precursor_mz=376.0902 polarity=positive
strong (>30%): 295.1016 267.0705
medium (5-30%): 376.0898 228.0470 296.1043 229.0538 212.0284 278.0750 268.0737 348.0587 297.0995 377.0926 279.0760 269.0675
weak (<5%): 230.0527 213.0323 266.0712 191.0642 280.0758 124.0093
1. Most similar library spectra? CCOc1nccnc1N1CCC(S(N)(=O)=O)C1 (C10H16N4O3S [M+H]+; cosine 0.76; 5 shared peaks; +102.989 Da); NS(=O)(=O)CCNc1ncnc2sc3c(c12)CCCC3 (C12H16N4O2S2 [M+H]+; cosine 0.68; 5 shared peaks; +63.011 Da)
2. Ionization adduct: [M+H]+
3. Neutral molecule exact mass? 375.0824
4. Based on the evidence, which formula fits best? C16H17N5O2S2
5. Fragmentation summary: 348.0587 C14H14N5O2S2+; 295.1016 C16H15N4S+; 278.0750 C16H12N3S+; 267.0705 C14H11N4S+; 229.0538 C11H9N4S+; 212.0284 C11H6N3S+
6. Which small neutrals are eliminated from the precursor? C2H4 (ethylene) to 348.0587
7. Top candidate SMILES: c1csc2nc(-c3ccccn3)nc(NCC3(S(N)(=O)=O)CCC3)c12
8. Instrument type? Bruker timsTOF Pro 2
9. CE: 40 eV
10. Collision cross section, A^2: 180.9
